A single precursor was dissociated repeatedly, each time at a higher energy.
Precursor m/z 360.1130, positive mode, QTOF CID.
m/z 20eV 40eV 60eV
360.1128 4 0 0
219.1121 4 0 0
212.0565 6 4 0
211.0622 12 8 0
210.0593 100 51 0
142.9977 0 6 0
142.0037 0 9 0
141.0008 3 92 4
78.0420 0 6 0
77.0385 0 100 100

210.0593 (C10H12NO2S+) is most intense at low collision energy but is overtaken by 77.0385 (C6H5+) at high collision energy.
Which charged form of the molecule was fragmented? [M+H]+
Key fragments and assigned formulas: 210.0593 C10H12NO2S+, 141.0008 C6H5O2S+, 77.0385 C6H5+
Molecular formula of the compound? C16H17N5O3S
Name: 5-[(2R)-1-(benzenesulfonyl)pyrrolidin-2-yl]-3-(4-methyl-1H-pyrazol-3-yl)-1,2,4-oxadiazole
Structure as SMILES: Cc1c[nH]nc1-c1noc(C2CCCN2S(=O)(=O)c2ccccc2)n1
